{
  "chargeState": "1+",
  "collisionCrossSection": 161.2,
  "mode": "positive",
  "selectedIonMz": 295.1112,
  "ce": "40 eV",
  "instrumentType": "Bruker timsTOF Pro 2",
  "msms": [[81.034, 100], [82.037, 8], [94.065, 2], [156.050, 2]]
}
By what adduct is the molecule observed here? [M+H]+. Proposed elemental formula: C14H18N2O3S. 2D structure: CN(Cc1ccco1)C(=O)C1CSC2(C)CCC(=O)N12.
